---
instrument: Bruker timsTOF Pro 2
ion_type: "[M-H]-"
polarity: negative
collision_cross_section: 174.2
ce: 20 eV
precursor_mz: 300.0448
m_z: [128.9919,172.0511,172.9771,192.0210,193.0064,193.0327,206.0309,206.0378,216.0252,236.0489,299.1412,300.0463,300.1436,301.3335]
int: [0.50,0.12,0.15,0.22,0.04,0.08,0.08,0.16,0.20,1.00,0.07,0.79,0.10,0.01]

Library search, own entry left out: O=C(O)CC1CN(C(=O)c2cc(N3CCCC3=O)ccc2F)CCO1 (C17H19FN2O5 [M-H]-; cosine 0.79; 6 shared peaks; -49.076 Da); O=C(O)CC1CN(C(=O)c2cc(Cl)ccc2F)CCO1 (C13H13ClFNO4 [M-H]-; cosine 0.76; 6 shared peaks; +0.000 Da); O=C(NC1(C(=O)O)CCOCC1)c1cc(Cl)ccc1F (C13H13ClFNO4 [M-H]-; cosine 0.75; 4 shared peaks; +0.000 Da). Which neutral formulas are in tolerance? C13H13ClFNO4 (+1.2 ppm), C9H6F3N7O2 (-4.8 ppm), C14H8FN3O4 (+7.3 ppm); 55 CHNOPSFCl formulas within 10 ppm. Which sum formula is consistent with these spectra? C13H13ClFNO4. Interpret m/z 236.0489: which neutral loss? CHFO2. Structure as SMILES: O=C(O)CC1CN(C(=O)c2ccc(Cl)cc2F)CCO1.
